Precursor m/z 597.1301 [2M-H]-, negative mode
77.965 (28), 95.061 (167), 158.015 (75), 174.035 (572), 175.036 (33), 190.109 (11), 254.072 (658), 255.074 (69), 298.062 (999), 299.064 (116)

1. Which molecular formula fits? C10H13N5O4S
2. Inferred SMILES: Cc1n[nH]c(C)c1S(=O)(=O)Nc1cc(C(=O)O)n(C)n1
3. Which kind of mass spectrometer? Bruker timsTOF Pro 2
4. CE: 20/40/60 eV combined
5. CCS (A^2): 234.3
